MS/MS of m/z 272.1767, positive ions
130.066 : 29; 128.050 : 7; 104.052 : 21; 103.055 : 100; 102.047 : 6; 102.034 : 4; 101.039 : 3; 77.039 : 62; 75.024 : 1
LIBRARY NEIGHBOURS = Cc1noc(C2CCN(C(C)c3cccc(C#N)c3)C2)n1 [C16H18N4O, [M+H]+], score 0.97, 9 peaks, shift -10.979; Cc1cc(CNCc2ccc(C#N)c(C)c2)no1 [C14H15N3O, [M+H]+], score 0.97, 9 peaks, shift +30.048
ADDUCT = [M+H]+
CANDIDATE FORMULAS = C13H22FN3O2 (-0.7 ppm), C14H26NO2P (-2.6 ppm), C15H26ClNO (-3.2 ppm), C16H21N3O (+3.5 ppm); 9 CHNOPSFCl formulas within 10 ppm
FORMULA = C16H21N3O
GROUPS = nitrile; urea; benzene ring
SMILES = C=CCC(CC)NC(=O)NC(C)c1cccc(C#N)c1
INSTRUMENT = Bruker timsTOF Pro 2
COLLISION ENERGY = 60 eV
CCS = 167.3
